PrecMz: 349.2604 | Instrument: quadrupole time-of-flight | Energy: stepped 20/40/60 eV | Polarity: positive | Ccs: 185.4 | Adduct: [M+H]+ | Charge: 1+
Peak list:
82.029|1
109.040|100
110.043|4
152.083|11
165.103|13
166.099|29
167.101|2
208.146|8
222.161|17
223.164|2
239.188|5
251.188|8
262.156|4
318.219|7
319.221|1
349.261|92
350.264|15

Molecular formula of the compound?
C19H32N4O2
Give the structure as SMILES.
Cc1c(C(=O)N2CCN(C)C3(CCOCC3)CC2)cnn1C(C)(C)C
